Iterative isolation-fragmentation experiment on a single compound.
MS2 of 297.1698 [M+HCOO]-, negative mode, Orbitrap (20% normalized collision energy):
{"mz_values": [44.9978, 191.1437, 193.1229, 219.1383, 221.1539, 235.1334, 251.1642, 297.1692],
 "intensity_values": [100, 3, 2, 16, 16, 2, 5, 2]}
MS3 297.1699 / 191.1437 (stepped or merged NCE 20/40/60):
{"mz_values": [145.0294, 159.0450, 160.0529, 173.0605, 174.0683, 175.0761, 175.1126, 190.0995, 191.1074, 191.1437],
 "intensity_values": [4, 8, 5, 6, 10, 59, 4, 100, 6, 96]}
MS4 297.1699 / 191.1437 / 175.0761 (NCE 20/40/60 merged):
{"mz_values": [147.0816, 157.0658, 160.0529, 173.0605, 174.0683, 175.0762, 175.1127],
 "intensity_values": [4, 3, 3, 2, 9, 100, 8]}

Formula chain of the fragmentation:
C16H25O5-, minus C3H6O4 gives C13H19O-
Q: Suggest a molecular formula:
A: C15H24O3
Q: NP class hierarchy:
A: Terpenoids; Sesquiterpenoids; Drimane sesquiterpenoids
Q: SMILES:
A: CC1=CC(=O)C2C(C)(C)CCCC2(C)C1(O)CO
Q: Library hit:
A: 9alpha,11-Dihydroxydrim-7-en-6-one
